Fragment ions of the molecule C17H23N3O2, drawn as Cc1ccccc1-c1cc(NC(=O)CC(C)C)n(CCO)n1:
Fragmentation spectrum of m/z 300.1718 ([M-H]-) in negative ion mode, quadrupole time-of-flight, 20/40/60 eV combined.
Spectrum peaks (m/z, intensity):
DOMINANT: 172.087 [C10H10N3-]	300.172 [C17H22N3O2-] | INTERMEDIATE: 171.082	186.106	198.104 [C12H12N3-]	216.114 [C12H14N3O-]	270.161 [C16H20N3O-]	282.163 [C17H20N3O-]
Collision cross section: 188.4
